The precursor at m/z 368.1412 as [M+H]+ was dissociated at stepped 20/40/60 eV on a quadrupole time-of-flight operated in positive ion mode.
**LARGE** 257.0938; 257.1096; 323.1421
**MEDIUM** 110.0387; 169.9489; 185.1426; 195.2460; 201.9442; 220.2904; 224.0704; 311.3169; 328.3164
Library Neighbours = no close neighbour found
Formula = C20H18FN3O3
Precursor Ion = C20H19FN3O3+
Fragments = 257.0938 C14H13N2O3+
Rdbe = 13
Smiles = Cc1noc(C)c1CC(=O)Nc1cccc(C(=O)Nc2ccccc2F)c1
